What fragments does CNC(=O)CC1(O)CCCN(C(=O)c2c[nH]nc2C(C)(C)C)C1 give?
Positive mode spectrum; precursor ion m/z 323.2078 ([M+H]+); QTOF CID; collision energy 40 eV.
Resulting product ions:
82.0651(5) 95.0242(4) 96.0810(35) 124.0760(5) 126.0920(5) 136.0636(5) 138.0917(4) 142.0862(2) 151.0873(100) 155.1187(28)
173.1291(17)
CCS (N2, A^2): 175.8
